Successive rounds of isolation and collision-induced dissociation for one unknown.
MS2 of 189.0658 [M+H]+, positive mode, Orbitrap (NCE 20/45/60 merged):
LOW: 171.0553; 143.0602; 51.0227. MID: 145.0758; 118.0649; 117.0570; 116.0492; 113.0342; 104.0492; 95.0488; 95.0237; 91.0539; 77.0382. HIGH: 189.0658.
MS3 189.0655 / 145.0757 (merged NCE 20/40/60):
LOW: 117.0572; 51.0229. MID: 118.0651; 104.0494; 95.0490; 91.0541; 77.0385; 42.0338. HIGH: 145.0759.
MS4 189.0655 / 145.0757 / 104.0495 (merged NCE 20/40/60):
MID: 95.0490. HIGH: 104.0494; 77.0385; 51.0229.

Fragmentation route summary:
C10H9N2O2+, minus CO2 gives C9H9N2+, minus C2H3N gives C7H6N+
1. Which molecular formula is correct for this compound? C10H8N2O2
2. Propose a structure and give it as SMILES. O=C(O)c1cncn1-c1ccccc1
